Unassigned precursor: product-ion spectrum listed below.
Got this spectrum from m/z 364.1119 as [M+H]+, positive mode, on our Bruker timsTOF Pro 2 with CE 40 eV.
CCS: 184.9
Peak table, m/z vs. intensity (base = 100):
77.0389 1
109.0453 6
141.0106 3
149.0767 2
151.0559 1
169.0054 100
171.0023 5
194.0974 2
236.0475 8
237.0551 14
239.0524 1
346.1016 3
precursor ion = C19H20ClFNO3+
fragments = 236.0475 C12H11ClNO2+, 169.0054 C8H6ClO2+, 109.0453 C7H6F+
diagnostic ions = 109.0453 = fluorobenzyl
formula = C19H19ClFNO3
rdbe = 10
smiles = O=C(O)c1ccc(Cl)c(CN2CCC(O)(Cc3ccc(F)cc3)C2)c1
